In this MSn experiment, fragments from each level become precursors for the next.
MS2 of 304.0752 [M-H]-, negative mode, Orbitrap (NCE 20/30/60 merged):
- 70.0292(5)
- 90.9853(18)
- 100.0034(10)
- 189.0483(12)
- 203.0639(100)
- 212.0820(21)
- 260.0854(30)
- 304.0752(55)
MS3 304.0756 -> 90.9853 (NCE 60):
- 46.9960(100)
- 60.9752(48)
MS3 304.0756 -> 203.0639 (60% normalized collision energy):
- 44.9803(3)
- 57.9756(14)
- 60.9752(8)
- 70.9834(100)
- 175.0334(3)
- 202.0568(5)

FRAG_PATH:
C14H14N3O3S- -(C3H3NO3)-> C11H11N2S-
FORMULA	C14H15N3O3S
SMILES	Nc1c(C(=O)NCC(=O)O)sc2nc3c(cc12)CCCC3
